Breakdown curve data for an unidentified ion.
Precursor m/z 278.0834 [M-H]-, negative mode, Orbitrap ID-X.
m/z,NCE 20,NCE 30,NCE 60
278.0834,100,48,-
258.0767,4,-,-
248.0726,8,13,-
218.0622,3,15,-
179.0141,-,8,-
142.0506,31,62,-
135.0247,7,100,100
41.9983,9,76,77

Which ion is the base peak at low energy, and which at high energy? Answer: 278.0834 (C14H13FNO4-) and 135.0247 (C8H4FO-), respectively.
{"formula": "C14H14FNO4", "smiles": "O=C(NC1(CO)CCOC1)c1cc(F)cc2ccoc12"}
